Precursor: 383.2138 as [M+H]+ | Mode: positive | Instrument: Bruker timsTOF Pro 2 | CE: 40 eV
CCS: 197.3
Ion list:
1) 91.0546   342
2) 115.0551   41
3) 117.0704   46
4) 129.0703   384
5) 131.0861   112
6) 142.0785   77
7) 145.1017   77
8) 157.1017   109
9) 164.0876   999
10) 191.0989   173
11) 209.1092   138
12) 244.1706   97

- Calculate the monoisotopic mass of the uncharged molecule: 382.2057
- Give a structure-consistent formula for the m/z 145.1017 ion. C11H13+
- Formula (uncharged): C23H27FN2O2
- Candidate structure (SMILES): O=C1C(NCC2(c3ccccc3)CCOCC2)CCCN1c1cccc(F)c1
